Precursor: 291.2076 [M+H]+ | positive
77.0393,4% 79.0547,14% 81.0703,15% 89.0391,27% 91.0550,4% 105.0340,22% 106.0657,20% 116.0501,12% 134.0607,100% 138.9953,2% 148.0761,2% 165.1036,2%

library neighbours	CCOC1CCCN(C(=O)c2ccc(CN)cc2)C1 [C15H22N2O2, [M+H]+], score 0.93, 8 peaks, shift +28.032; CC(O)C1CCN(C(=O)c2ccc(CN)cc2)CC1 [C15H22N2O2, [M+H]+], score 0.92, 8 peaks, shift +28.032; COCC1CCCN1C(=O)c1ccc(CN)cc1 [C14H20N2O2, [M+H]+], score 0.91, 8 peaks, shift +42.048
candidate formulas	C10H26N8S (+0.7 ppm), C15H31O3P (-2.6 ppm), C17H26N2O2 (+3.1 ppm), C12H27ClN6 (+6.0 ppm), C12H24F2N6 (-9.4 ppm); 9 CHNOPSFCl formulas within 10 ppm
formula	C17H26N2O2
fragments	134.0607 C8H8NO+; 116.0501 C8H6N+; 106.0657 C7H8N+; 105.0340 C7H5O+; 91.0550 C7H7+; 89.0391 C7H5+; 81.0703 C6H9+; 79.0547 C6H7+
smiles	CCOC1CC(N(C)C(=O)c2ccc(CN)cc2)C1(C)C
instrument	Bruker timsTOF Pro 2
collision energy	40 eV
